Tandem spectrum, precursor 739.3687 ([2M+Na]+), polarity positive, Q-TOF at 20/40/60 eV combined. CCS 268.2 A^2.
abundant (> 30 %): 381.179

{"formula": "C20H26N2O4"}
